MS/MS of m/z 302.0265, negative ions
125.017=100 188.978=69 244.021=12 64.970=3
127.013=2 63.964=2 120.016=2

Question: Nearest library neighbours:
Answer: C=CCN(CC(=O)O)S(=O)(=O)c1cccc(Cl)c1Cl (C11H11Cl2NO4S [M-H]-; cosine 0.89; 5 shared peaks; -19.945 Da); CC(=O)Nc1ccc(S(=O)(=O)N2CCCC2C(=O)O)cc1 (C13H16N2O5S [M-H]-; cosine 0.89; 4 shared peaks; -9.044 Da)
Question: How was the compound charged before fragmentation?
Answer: [M-H]-
Question: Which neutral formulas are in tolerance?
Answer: C12H14ClNO4S (+1.9 ppm), C10H10FN3O5S (+4.1 ppm), C7H15Cl2N5O2S (+4.7 ppm), C13H7ClFN5O (+4.8 ppm); 62 CHNOPSFCl formulas within 10 ppm
Question: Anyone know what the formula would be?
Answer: C12H14ClNO4S
Question: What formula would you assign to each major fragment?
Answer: 244.021 C10H11ClNO2S-; 188.978 C7H6ClO2S-; 125.017 C7H6Cl-; 64.970 HO2S-
Question: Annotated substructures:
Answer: carboxylic acid, sulfonamide, benzene ring, aryl chloride
Question: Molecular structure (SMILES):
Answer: C=CCN(CC(=O)O)S(=O)(=O)c1cc(Cl)ccc1C
Question: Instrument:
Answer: Bruker timsTOF Pro 2
Question: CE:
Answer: 40 eV
Question: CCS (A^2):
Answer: 164.0
